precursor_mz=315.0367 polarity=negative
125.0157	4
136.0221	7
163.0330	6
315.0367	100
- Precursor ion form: [M-H]-
- If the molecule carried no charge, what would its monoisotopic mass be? 316.0437
- Formulas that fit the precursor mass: C9H12F4N4S2 (+0.1 ppm), C16H13ClN2OS (+0.8 ppm), C10H14F2O7S (+3.6 ppm), C13H11ClF6 (-4.3 ppm), C15H18Cl2OS (-5.0 ppm); 41 CHNOPSFCl formulas within 5 ppm
- What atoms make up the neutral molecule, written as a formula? C16H13ClN2OS
- Peak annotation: 163.0330 C8H7N2S-; 136.0221 C7H6NS-; 125.0157 C7H6Cl-
- Which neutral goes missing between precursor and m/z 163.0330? C8H5ClO
- Name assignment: 2-(4-chlorophenyl)-N-(3-cyano-5,6-dihydro-4H-cyclopenta[b]thiophen-2-yl)acetamide
- Top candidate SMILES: N#Cc1c(NC(=O)Cc2ccc(Cl)cc2)sc2c1CCC2
- Instrument: Orbitrap ID-X
- CE: NCE 20
